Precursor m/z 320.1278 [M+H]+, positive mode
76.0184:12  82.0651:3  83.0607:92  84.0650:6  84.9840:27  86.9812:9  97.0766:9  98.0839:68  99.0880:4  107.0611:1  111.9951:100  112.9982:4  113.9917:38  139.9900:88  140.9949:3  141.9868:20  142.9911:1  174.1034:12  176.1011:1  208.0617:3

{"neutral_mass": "319.1200", "candidate_formulas": "C15H18ClN5O (+1.7 ppm), C13H23ClN3O2P (-3.5 ppm), C10H18ClF4N5 (+5.8 ppm), C11H24Cl2FN3O2 (-7.6 ppm), C8H23ClN5O4P (+9.1 ppm); 49 CHNOPSFCl formulas within 10 ppm", "formula": "C15H18ClN5O", "precursor_ion": "C15H19ClN5O+", "fragments": "139.9900 C6H3ClNO+, 111.9951 C5H3ClN+, 83.0607 C4H7N2+", "smiles": "C(=O)(c1ccncc1Cl)N1CCN(C)C(c2nccn2C)C1", "instrument": "Bruker timsTOF Pro 2", "collision_energy": "60 eV", "ccs": "167.4"}
